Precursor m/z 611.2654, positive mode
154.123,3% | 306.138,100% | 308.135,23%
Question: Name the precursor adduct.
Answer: [2M+H]+
Question: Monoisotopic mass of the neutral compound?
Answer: 305.1295
Question: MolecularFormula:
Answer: C16H20ClN3O
Question: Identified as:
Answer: 2-[(1-butanoylpiperidin-4-yl)amino]-6-chlorobenzonitrile
Question: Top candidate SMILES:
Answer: CCCC(=O)N1CCC(Nc2cccc(Cl)c2C#N)CC1
Question: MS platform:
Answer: Bruker timsTOF Pro 2
Question: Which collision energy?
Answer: 20 eV
Question: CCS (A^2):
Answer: 236.2
